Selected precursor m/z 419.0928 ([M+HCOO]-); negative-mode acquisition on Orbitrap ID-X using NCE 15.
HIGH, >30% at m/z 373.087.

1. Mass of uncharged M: 374.0946
2. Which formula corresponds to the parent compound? C18H16ClFN4O2
3. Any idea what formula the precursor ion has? C19H17ClFN4O4-
4. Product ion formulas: 373.087 C18H15ClFN4O2-
5. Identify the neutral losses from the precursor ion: CH2O2 (formic acid from the adduct) to 373.087
6. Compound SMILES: Nc1cc2c(Nc3ccc(F)c(Cl)c3)ncnc2cc1OC1CCOC1
